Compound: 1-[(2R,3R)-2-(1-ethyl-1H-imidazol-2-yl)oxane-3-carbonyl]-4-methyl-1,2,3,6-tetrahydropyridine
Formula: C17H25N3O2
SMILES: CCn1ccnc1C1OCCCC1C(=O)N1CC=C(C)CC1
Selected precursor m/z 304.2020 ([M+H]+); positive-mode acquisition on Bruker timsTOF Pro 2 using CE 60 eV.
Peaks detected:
INTENSE (above 30% of base peak)	81.0448, 82.0528, 82.0654, 106.0527, 107.0605, 109.0762, 111.0442, 119.0611, 121.0767, 123.0557, 133.0763, 134.0841, 135.0922
MODERATE (5-30%)	79.0543, 83.0134, 83.0494
Collision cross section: 171.1
